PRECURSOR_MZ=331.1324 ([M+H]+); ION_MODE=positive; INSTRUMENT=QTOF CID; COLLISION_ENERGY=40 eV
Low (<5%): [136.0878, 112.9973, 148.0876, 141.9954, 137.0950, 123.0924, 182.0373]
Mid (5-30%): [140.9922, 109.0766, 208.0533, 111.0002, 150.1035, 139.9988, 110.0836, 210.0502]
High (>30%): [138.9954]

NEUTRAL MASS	330.1247
CANDIDATE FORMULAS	C17H19ClN4O (+1.2 ppm), C13H20FN4O3P (-1.8 ppm), C8H20F2N8S2 (+9.3 ppm); 66 CHNOPSFCl formulas within 10 ppm
FORMULA	C17H19ClN4O
SMILES	Cc1cnc(C)c(N2CCN(C(=O)c3ccc(Cl)cc3)CC2)n1
